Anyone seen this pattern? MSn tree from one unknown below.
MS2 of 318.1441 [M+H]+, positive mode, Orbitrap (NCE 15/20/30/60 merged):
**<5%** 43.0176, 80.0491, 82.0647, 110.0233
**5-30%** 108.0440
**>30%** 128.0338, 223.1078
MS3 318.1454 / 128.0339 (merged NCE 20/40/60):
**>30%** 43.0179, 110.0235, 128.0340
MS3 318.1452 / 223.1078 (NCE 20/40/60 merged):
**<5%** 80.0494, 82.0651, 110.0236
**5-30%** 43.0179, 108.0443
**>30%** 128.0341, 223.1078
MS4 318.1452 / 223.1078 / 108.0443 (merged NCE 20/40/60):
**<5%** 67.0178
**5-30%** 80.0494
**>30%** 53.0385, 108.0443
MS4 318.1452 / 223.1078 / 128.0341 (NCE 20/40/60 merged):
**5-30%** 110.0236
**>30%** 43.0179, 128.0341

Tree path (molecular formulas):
C16H20N3O4+, minus C5H5NO gives C11H15N2O3+, minus C5H9NO2 gives C6H6NO+
Proposed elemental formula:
C16H19N3O4
Predicted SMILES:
COC1CC(COc2cccnc2)N(C(=O)c2cc(C)on2)C1
